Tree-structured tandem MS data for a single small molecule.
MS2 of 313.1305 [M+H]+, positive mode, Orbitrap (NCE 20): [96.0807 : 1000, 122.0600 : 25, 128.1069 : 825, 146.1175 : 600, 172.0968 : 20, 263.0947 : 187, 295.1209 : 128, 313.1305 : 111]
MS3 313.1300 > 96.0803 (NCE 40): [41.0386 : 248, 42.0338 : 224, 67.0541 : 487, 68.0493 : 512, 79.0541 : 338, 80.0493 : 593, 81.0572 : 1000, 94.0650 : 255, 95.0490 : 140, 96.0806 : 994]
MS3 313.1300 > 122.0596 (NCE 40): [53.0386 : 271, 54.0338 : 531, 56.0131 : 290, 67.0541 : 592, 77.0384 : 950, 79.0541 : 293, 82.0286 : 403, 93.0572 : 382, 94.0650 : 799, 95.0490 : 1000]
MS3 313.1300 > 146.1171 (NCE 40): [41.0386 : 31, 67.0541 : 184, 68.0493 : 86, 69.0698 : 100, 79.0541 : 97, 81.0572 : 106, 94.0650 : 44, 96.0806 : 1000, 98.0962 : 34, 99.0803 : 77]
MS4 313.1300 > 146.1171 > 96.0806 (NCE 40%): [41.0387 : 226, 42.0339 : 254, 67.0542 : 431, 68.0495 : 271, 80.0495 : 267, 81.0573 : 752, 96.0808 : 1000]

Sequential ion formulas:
C15H22ClN2O3+ -(C9H12ClNO3)-> C6H10N+
C15H22ClN2O3+ -(C8H14ClNO2)-> C7H8NO+
C15H22ClN2O3+ -(C8H6ClNO)-> C7H16NO2+ -(CH6O2)-> C6H10N+
Formula	C15H21ClN2O3
Smiles	O=C(Nc1ccc(Cl)cc1C)N1CCC(O)(COC)CC1
